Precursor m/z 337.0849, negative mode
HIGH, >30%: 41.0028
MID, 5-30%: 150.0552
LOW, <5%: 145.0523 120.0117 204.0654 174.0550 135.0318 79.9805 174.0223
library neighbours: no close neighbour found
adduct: [M-H]-
formula: C15H18N2O5S
fragments: 150.0552 C8H8NO2-; 145.0523 C9H7NO-; 41.0028 C2HO-
smiles: COC(=O)c1ccc(NC(=O)C2CN(S(=O)(=O)C3CC3)C2)cc1
instrument: Orbitrap ID-X
collision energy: 60% (normalized)
